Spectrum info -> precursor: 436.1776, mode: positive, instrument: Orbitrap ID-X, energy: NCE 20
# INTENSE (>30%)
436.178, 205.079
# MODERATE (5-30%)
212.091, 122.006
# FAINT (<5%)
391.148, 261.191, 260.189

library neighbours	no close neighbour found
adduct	[M+H]+
formula	C21H24F3N5S
fragments	122.006 C6H4NS+
groups	tertiary amine; nitrile; pyridine; piperidine; piperazine; thiophene; trifluoromethyl
smiles	N#Cc1ccc(CN2CCC(N3CCN(c4cccc(C(F)(F)F)n4)CC3)CC2)s1
